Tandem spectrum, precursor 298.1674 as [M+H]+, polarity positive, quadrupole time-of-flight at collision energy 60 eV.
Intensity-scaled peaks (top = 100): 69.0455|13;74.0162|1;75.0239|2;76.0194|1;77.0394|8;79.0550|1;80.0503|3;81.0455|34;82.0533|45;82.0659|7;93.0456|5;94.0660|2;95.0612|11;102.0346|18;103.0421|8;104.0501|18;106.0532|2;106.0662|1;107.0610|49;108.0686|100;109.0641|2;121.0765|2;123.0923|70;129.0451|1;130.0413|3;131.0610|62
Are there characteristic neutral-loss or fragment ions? 77.0394 = phenyl
Write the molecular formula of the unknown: C16H19N5O
Functional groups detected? amide; aniline nitrogen; nitrile; benzene ring; imidazole
Inferred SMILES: CC(C)C(NC(=O)CNc1ccc(C#N)cc1)c1ncc[nH]1
